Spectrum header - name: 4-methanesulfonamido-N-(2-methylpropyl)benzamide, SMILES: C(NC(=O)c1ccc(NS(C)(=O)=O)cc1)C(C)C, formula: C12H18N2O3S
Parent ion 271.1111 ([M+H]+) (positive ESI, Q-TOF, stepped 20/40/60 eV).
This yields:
mz: 91.043; 92.050; 93.058; 119.037; 120.045; 136.064; 192.127; 198.023; 215.049; 271.112
Relative: 12; 6; 6; 26; 7; 17; 17; 41; 24; 100
assignment: C6H5N+; C6H6N+; C6H7N+; C7H5NO+; C7H6NO+; C7H8N2O+; C11H16N2O+; C8H8NO3S+; C8H11N2O3S+; C12H19N2O3S+
Collision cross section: 168.4
